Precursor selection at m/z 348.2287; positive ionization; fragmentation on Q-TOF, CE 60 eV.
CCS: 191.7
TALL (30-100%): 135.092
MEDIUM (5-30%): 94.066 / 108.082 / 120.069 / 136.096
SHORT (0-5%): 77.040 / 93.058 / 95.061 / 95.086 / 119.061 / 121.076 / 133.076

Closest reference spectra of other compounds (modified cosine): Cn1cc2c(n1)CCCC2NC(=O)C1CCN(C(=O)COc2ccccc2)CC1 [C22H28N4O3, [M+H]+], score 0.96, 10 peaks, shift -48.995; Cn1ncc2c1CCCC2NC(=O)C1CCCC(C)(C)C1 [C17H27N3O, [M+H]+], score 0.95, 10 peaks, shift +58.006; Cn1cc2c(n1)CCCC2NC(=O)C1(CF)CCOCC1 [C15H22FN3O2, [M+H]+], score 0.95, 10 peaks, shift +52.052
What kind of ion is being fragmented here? [M+H]+
Q: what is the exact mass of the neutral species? 347.2209
Formula: C19H29N3O3
Canonical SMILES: C1(C(=O)NCC2(CC(=O)OC)CCCCC2)CCCc2nn(C)cc21
